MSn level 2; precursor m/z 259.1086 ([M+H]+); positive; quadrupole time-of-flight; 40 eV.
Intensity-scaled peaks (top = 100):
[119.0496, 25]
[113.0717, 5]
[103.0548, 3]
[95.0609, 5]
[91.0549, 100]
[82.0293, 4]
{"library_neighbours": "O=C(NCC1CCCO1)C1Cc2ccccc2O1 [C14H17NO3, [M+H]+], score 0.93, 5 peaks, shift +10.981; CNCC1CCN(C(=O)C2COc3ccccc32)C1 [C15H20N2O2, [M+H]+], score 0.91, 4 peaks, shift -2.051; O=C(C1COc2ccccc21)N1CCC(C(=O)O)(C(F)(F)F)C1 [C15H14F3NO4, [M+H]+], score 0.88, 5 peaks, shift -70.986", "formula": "C14H14N2O3", "fragments": "119.0496 C8H7O+; 113.0717 C5H9N2O+; 95.0609 C5H7N2+; 91.0549 C7H7+; 82.0293 C4H4NO+", "diagnostic_ions": "91.0549 = benzyl/tropylium", "smiles": "C(=O)(C1Cc2ccccc2O1)N1CC(O)(CC#N)C1"}
